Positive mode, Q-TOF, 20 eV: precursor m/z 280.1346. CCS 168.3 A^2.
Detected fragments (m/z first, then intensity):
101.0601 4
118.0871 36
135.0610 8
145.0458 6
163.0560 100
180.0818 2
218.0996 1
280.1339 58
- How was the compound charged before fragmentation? [M+H]+
- State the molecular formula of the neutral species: C15H18FNO3
- Compound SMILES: O=C(NCC1COCCO1)C1CC1c1cccc(F)c1
